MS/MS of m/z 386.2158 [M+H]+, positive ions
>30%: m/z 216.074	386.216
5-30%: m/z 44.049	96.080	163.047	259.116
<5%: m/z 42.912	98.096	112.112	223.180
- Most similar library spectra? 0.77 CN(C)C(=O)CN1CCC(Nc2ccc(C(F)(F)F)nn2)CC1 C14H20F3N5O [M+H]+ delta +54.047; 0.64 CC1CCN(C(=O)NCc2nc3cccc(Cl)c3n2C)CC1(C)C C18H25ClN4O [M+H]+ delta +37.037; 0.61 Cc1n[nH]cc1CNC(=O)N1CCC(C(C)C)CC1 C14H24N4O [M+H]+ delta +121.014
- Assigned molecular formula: C18H26F3N5O
- Interpreted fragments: 259.116 C11H14F3N4+, 216.074 C9H9F3N3+, 96.080 C6H10N+, 44.049 C2H6N+
- What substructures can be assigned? amide, tertiary amine, piperidine, pyrimidine, trifluoromethyl
- Suggested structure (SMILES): O=C(CN1CCC(Nc2cc(C(F)(F)F)ncn2)CC1)N1CCCCCC1
- Which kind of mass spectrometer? Orbitrap ID-X
- Collision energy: NCE 20/45/60 merged
